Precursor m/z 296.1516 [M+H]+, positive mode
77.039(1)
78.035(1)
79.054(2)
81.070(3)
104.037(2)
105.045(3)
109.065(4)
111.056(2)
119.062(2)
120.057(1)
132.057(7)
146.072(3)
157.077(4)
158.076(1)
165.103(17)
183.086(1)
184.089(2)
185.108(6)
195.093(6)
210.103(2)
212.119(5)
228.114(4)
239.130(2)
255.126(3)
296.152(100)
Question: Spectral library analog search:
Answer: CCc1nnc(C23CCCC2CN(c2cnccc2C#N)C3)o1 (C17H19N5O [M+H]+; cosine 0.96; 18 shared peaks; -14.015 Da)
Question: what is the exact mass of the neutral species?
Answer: 295.1433
Question: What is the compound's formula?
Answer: C16H17N5O
Question: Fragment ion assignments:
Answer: 255.126 C14H15N4O+; 212.119 C13H14N3+; 195.093 C13H11N2+; 185.108 C12H13N2+; 165.103 C9H13N2O+; 157.077 C10H9N2+; 132.057 C7H6N3+; 81.070 C6H9+
Question: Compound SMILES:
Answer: Cc1nnc(C23CCCC2CN(c2cnccc2C#N)C3)o1
Question: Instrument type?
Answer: Bruker timsTOF Pro 2
Question: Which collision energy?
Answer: 20/40/60 eV combined
Question: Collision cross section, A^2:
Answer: 174.2
